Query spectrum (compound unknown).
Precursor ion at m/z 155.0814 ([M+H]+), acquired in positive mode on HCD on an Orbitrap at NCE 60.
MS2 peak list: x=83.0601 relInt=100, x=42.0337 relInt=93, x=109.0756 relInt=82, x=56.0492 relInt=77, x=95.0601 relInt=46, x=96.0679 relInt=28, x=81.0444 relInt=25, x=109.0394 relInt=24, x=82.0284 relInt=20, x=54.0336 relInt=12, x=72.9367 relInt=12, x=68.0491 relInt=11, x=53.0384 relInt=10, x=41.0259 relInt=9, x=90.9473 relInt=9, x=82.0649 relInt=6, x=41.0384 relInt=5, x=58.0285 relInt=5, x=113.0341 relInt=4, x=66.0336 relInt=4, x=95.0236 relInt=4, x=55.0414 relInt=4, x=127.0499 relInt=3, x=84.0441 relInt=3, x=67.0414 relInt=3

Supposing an [M+H]+ ion, M works out to 155.0814 - 1.0073 = 154.0741 Da.
The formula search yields C7H10N2O2 as the only fit within 5 ppm (error -0.7 ppm; RDBE 4).
Fragment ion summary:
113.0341 C4H5N2O2+, loss of C3H6
109.0756 C6H9N2+, loss of formic acid (or H2O + CO) (CH2O2)
109.0394 C5H5N2O+, loss of C2H6O
96.0679 C5H8N2+, loss of C2H3O2
95.0601 C5H7N2+, loss of C2H4O2
95.0236 C4H3N2O+, loss of C3H8O
83.0601 C4H7N2+, loss of C3H4O2
81.0444 C4H5N2+, loss of C3H6O2 (methyl acetate or propionic acid)
66.0336 C4H4N+, loss of C3H7NO2
Suggested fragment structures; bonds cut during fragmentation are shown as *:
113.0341 *c1nn(*)cc1C(=O)O
109.0756 *c1cn(C)nc1CC
109.0394 *C(=O)c1cn(C)nc1*
83.0601 *c1cn(C)nc1*
Result: 3-ethyl-1-methyl-1H-pyrazole-4-carboxylic acid | C7H10N2O2 | CCc1nn(C)cc1C(=O)O
